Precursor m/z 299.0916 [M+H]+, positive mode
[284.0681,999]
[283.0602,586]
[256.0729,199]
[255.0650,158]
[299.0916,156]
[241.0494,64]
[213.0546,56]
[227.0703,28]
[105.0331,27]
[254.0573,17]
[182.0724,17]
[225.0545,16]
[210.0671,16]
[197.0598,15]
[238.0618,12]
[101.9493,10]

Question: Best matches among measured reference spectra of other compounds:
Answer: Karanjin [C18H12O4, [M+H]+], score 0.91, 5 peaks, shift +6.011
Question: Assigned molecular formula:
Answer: C17H14O5
Question: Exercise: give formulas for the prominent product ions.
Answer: 284.0681 C16H12O5+, 283.0602 C16H11O5+, 256.0729 C15H12O4+, 255.0650 C15H11O4+, 241.0494 C14H9O4+
Question: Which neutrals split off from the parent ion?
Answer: CH3 (a methyl radical) to 284.0681
Question: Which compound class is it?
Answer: Phenylpropanoids and polyketides / Flavonoids
Question: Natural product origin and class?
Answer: Shikimates and Phenylpropanoids; Flavonoids; Flavonols
Question: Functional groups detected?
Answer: phenol, methoxy, benzene ring
Question: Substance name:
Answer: 5-Hydroxy-3,7-dimethoxyflavone
Question: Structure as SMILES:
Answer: COc1cc(O)c2c(=O)c(OC)c(-c3ccccc3)oc2c1
Question: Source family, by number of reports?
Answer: Zingiberaceae
Question: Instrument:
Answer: Orbitrap ID-X
Question: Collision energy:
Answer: 45% (normalized)
